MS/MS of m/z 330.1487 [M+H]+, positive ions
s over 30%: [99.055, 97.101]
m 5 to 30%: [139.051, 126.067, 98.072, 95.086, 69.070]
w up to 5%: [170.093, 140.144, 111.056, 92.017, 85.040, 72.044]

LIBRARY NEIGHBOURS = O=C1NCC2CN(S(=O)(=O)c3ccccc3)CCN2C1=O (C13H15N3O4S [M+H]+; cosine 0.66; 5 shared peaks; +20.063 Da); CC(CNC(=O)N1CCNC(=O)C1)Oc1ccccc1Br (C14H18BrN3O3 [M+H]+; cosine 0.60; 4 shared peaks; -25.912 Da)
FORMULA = C14H23N3O4S
GROUPS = amide, sulfonamide
SMILES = c1c(NC(=O)CN(C)S(=O)(=O)CC2CCCCC2)noc1C
NAME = N-(5-methyl-1,2-oxazol-3-yl)-2-(N-methylcyclohexylmethanesulfonamido)acetamide
INSTRUMENT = Bruker timsTOF Pro 2
COLLISION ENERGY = 40 eV
CCS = 179.9
